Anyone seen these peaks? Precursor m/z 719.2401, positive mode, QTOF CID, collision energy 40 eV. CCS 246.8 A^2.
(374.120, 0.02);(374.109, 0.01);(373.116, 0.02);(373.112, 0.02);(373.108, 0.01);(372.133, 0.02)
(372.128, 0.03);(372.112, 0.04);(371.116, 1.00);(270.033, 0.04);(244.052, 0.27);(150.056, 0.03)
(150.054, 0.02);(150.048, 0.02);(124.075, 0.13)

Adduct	[2M+Na]+
Formula	C16H20N4O3S
Precursor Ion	C32H40N8NaO6S2+
Groups	methoxy, urea, benzene ring
Smiles	COc1cccc(Cc2nnc(NC(=O)NCC3CCCO3)s2)c1
